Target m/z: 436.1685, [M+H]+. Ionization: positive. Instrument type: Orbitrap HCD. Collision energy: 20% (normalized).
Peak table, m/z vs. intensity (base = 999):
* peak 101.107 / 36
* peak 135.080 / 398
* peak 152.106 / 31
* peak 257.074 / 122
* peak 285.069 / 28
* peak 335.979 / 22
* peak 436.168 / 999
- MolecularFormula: C24H25N3O3S
- Structural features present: amide; methoxy; benzene ring; thiazole
- Annotated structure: COc1ccccc1CCNC(=O)C1CCCc2sc(NC(=O)c3ccccc3)nc21
